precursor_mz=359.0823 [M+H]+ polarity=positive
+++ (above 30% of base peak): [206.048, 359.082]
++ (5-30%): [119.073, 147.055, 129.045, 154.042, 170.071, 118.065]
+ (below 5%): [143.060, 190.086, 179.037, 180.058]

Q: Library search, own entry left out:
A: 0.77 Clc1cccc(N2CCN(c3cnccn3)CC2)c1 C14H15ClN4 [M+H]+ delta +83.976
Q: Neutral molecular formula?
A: C18H16Cl2N4
Q: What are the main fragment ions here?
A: 206.048 C10H9ClN3+; 170.071 C10H8N3+; 154.042 C8H9ClN+; 143.060 C9H7N2+; 129.045 C8H5N2+; 119.073 C8H9N+; 118.065 C8H8N+
Q: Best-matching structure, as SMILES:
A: c1cccc2nc(Cl)c(N3CCN(c4ccc(Cl)cc4)CC3)nc12
Q: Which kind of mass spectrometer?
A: Orbitrap ID-X
Q: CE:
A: NCE 20/30/60 merged
